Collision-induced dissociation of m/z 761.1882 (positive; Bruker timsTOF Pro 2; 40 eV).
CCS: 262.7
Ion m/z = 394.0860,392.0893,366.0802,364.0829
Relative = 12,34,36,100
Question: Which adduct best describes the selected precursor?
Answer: [2M+Na]+
Question: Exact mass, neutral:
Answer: 369.0993
Question: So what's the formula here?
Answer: C18H16ClN5O2
